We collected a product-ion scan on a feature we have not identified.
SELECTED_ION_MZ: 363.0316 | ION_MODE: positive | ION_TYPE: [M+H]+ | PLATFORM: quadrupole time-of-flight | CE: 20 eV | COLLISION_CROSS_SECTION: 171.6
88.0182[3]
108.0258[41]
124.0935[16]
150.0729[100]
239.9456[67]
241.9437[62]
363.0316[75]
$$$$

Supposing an [M+H]+ ion, M works out to 363.0316 - 1.0073 = 362.0243 Da.
Elemental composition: C14H14BrF3N2O, +0.5 ppm, RDBE 7.
Observed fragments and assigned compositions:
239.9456 C9H4BrFNO+, loss of C5H11F2N
150.0729 C6H10F2NO+, loss of C8H5BrFN
124.0935 C5H12F2N+, loss of C9H3BrFNO
108.0258 C3H4F2NO+, loss of C11H11BrFN
These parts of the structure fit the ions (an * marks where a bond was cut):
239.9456 *C(=O)c1cc2c(F)cc(Br)cc2[nH]1
150.0729 *C(=O)N(CCC)CC(F)F
124.0935 *N(CCC)CC(F)F
108.0258 *C(=O)N(*)CC(F)F
Record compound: 6-bromo-N-(2,2-difluoroethyl)-4-fluoro-N-propyl-1H-indole-2-carboxamide [C14H14BrF3N2O] CCCN(CC(F)F)C(=O)c1cc2c(F)cc(Br)cc2[nH]1
